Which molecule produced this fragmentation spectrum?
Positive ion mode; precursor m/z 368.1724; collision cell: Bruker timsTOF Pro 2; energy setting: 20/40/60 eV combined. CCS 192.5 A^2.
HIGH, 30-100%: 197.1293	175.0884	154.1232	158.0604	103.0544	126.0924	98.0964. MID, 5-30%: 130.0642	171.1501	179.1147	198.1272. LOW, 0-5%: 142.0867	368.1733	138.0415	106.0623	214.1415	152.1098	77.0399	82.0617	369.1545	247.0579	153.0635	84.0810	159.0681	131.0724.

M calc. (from [M+K]+): 368.1724 - 38.9632 = 329.2092 Da
10 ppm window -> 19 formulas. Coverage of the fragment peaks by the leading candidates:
C12H24FN9O +1.4 ppm, 82%
C19H27N3O2 -3.3 ppm, 97%
C15H23N9 +4.9 ppm, 88%
C12H27N9S -5.4 ppm, 71%
Result: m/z 126.0924 explained (C7H12NO+, C19H27N3O2); not explained (C15H23N9).
Selected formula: C19H27N3O2 (error -3.3 ppm, RDBE 8).
Explaining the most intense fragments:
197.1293 C10H17N2O2+, loss of C9H10KN
158.0604 C10H8NO+, loss of C9H19KN2O
154.1232 C9H16NO+, loss of C10H11KN2O
130.0642 C9H8N+, loss of C10H19KN2O2
126.0924 C7H12NO+, loss of C12H15KN2O
103.0544 C8H7+, loss of C11H20KN3O2
98.0964 C6H12N+, loss of C13H15KN2O2
Confirmed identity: 2-{[(cyclohexylmethyl)carbamoyl]methyl}-1,2,3,4-tetrahydroisoquinoline-3-carboxamide, C19H27N3O2, C1(C(N)=O)Cc2ccccc2CN1CC(=O)NCC1CCCCC1
